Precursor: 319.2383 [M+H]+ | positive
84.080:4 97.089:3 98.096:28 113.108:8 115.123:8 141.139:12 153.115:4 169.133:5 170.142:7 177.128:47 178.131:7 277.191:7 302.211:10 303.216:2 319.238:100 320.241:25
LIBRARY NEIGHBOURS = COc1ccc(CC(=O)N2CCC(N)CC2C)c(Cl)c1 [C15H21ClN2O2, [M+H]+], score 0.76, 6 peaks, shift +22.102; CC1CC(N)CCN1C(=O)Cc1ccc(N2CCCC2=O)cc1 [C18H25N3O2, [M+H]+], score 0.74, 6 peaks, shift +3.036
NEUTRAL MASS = 318.2307
CANDIDATE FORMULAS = C19H30N2O2 (+0.9 ppm), C12H30N8S (-1.2 ppm), C14H31ClN6 (+3.6 ppm), C18H35ClO2 (-4.8 ppm), C16H34N2O2S (-9.7 ppm); 10 CHNOPSFCl formulas within 10 ppm
FORMULA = C19H30N2O2
FRAGMENTS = 302.211 C19H28NO2+, 177.128 C12H17O+, 141.139 C8H17N2+, 115.123 C6H15N2+, 98.096 C6H12N+
NEUTRAL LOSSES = H3N (ammonia) to 302.211
DIAGNOSTIC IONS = 84.080 = tetrahydropyridinium (piperidine type)
SMILES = c1cc(C)cc(OC(C)C(=O)N2CCC(N)CC2C)c1C(C)C
INSTRUMENT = Bruker timsTOF Pro 2
COLLISION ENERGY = 20 eV
CCS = 181.9
